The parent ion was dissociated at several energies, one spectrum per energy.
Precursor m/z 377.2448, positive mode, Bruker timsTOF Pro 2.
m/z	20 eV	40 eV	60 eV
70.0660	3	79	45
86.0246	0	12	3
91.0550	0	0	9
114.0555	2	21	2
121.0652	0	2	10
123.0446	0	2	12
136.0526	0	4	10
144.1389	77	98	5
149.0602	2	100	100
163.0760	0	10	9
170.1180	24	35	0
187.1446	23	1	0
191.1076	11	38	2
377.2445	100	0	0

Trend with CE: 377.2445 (C21H33N2O4+) dominant early, 149.0602 (C9H9O2+) dominant late.
1. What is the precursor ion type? [M+H]+
2. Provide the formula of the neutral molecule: C21H32N2O4
3. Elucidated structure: CC(C)COC1CCN(C(=O)NCC(C)(C)c2ccc3c(c2)OCCO3)C1
